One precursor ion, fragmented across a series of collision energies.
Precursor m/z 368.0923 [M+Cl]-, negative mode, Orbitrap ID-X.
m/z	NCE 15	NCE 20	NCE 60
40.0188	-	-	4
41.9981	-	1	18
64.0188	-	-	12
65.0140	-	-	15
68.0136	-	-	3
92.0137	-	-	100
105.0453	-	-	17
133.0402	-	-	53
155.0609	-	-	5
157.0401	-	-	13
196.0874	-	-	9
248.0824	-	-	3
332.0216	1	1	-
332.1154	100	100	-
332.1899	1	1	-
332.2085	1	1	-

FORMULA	C18H15N5O2
SMILES	Cc1ccn(-c2cccc(NC(=O)c3cc(-c4ccoc4)n[nH]3)c2)n1
